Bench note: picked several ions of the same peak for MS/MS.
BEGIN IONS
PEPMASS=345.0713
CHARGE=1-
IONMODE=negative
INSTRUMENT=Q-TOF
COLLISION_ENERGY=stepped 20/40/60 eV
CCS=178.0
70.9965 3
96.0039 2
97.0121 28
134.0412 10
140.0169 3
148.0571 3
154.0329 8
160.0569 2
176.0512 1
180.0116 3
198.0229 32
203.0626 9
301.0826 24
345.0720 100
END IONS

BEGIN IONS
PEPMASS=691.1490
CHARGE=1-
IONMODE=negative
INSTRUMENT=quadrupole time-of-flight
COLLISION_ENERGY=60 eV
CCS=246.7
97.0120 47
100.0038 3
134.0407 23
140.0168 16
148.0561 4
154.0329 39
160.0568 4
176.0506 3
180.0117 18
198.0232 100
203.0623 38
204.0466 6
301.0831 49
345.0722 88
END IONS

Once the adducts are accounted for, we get 346.0786 from 345.0713 as [M-H]-; 346.0781 from 691.1490 as [2M-H]-.
Which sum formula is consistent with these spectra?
C17H15FN2O3S
Fragment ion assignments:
from the [M-H]- precursor, 301.0826 C16H14FN2OS-, 203.0626 C11H8FN2O-, 198.0229 C8H8NO3S-, 134.0412 C8H5FN-, 97.0121 C5H5S-
Suggested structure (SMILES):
Cc1ccsc1C(=O)NC(Cc1c[nH]c2cc(F)ccc12)C(=O)O
Record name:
3-(6-fluoro-1H-indol-3-yl)-2-[(3-methylthiophen-2-yl)formamido]propanoic acid
